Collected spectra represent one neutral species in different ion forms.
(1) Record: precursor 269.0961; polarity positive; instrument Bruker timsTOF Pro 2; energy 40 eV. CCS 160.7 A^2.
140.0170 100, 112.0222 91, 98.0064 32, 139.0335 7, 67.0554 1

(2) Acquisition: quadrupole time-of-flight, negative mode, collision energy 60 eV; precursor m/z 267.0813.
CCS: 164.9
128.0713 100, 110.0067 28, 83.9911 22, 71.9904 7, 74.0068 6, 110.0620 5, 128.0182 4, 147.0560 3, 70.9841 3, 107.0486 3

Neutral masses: 268.0888 from 269.0961 as [M+H]+, 268.0886 from 267.0813 as [M-H]-.
Question: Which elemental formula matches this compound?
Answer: C12H16N2O3S
Question: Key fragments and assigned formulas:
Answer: from the [M+H]+ precursor, 140.0170 C6H6NOS+, 139.0335 C6H7N2S+, 112.0222 C5H6NS+, 98.0064 C4H4NS+
Question: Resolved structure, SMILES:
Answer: O=C(CCc1nccs1)NC1CCC(C(=O)O)C1
